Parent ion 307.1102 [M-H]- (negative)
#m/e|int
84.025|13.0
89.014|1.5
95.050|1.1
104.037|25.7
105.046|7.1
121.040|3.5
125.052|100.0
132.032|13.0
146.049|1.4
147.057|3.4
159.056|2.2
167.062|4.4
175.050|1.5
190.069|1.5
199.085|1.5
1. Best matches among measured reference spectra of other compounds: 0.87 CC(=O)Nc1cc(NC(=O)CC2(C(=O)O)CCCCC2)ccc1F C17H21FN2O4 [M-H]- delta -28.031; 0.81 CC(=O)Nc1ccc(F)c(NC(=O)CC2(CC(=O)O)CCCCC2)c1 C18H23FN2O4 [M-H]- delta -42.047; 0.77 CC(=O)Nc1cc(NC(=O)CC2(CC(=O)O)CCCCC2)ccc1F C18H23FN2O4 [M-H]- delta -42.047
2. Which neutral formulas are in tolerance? C15H17FN2O4 (+0.8 ppm), C8H17FN8O2S (-1.4 ppm), C10H20N4O5S (+6.6 ppm), C11H13FN8O2 (+9.5 ppm); 43 CHNOPSFCl formulas within 10 ppm
3. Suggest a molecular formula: C15H17FN2O4
4. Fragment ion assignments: 125.052 C6H6FN2-; 105.046 C6H5N2-
5. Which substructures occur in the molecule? carboxylic acid, amide, benzene ring, aryl fluoride
6. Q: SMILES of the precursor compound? CC(=O)Nc1ccc(F)c(NC(=O)C2CCC(C(=O)O)C2)c1
7. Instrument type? Bruker timsTOF Pro 2
8. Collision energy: 60 eV
9. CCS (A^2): 176.7
